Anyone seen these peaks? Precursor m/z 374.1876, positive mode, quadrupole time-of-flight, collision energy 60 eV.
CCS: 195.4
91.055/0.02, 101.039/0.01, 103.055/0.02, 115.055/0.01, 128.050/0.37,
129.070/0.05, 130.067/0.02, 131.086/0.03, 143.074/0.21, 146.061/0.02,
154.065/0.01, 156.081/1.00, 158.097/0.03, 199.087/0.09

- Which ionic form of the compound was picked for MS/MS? [M+H]+
- Possible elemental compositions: C13H32N3O5PS (+0.8 ppm), C17H29Cl2N5 (+0.9 ppm), C23H23N3O2 (+3.5 ppm), C15H27N5O4S (+5.2 ppm), C13H27N9S2 (-7.4 ppm); 69 CHNOPSFCl formulas within 10 ppm
- What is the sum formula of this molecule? C23H23N3O2
- Telltale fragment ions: 91.055 = benzyl/tropylium
- Proposed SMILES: O=C(NCCc1ccc2ccccc2n1)N1CCC2(C1)OCc1ccccc12
